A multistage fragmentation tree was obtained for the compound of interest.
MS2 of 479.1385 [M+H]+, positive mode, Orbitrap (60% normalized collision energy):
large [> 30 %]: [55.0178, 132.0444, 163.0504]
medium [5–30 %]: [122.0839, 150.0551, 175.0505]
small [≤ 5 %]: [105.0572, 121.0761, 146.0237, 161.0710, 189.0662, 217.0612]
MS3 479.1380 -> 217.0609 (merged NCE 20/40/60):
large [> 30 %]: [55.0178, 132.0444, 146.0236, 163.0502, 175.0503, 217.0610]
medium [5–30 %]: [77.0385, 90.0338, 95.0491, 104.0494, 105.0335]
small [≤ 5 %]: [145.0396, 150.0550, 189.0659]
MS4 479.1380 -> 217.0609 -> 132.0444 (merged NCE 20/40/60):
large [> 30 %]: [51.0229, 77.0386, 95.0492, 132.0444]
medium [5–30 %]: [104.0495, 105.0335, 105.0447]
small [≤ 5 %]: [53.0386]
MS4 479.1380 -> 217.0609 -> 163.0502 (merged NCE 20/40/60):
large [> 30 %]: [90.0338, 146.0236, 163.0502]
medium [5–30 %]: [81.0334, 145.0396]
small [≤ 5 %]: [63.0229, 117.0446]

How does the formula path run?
C24H23N4O5S+ -(C13H14N2O2S)-> C11H9N2O3+ -(C3H3NO2)-> C8H6NO+
C24H23N4O5S+ -(C13H14N2O2S)-> C11H9N2O3+ -(C3H2O)-> C8H7N2O2+
FORMULA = C24H22N4O5S
SMILES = Cc1ccc(NC(=O)CCn2c(=O)[nH]c(=O)c3ccccc32)cc1NS(=O)(=O)c1ccccc1
